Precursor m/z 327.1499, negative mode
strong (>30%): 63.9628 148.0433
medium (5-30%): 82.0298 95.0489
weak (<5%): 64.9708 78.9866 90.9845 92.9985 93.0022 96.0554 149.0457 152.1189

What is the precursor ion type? [M-H]-. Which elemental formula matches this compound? C14H24N4O3S. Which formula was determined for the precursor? C14H23N4O3S-. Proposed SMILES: C1CN(C(=O)Nc2cc(C)n(C(C)CC)n2)CCS(=O)(=O)C1. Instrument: Bruker timsTOF Pro 2. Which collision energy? 40 eV. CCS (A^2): 184.2.
